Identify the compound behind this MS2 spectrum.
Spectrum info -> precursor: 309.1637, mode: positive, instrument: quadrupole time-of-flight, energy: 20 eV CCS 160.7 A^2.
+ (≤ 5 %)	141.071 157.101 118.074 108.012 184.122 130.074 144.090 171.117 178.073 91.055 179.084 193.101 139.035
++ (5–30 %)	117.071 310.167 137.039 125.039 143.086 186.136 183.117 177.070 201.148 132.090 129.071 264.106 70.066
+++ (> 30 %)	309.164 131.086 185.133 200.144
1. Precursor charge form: [M+H]+
2. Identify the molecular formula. C16H24N2O2S
3. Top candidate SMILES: CN(C)S(=O)(=O)N1CCCC1C1CCCc2ccccc21
